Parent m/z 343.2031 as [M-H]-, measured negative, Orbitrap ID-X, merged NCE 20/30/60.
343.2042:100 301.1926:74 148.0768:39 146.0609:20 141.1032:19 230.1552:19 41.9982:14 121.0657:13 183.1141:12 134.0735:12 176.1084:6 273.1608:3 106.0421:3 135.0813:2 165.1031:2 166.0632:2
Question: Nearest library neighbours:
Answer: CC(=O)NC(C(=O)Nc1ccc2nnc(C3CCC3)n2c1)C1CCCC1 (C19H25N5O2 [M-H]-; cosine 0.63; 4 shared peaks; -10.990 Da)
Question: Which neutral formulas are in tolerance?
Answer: C13H28N8OS (-0.9 ppm), C20H28N2O3 (+1.1 ppm), C17H29FN2O4 (-2.2 ppm), C15H28F4N2O2 (+4.9 ppm); 16 CHNOPSFCl formulas within 5 ppm
Question: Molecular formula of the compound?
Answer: C20H28N2O3
Question: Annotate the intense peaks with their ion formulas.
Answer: 301.1926 C18H25N2O2-; 230.1552 C15H20NO-; 183.1141 C9H15N2O2-; 148.0768 C9H10NO-; 146.0609 C9H8NO-; 141.1032 C7H13N2O-; 121.0657 C8H9O-; 41.9982 CNO-
Question: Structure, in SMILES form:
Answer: CCc1cccc2c1OCCC2NC(=O)C1(NC(C)=O)CCCCC1
Question: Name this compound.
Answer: 1-acetamido-N-(8-ethyl-3,4-dihydro-2H-1-benzopyran-4-yl)cyclohexane-1-carboxamide
